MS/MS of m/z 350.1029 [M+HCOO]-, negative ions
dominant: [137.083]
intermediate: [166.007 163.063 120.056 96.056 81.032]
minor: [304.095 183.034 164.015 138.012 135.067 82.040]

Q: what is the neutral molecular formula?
C14H16ClN5O
Assigned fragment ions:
304.095 C14H15ClN5O-, 183.034 C8H8ClN2O-, 166.007 C8H5ClNO-, 163.063 C7H7N4O-, 138.012 C7H5ClN-, 137.083 C6H9N4-, 120.056 C6H6N3-, 96.056 C4H6N3-
What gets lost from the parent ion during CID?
CH2O2 (formic acid from the adduct) to 304.095
Annotated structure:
c1ccc(CNC(=O)NC2CCc3ncnn3C2)cc1Cl
MS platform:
Bruker timsTOF Pro 2
CE:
40 eV
CCS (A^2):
185.0
